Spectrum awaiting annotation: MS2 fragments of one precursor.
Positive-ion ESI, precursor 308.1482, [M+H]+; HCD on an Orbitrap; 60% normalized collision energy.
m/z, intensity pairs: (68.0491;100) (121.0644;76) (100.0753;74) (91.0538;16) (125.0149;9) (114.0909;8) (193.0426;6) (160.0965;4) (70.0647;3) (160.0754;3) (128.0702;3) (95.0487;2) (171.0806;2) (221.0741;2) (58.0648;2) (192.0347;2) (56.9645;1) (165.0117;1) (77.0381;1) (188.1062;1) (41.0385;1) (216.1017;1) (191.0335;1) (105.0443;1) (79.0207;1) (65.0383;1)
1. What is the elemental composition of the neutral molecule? C16H21NO5
2. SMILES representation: COC(=O)C1CC(OC)CN1C(=O)Cc1cccc(OC)c1
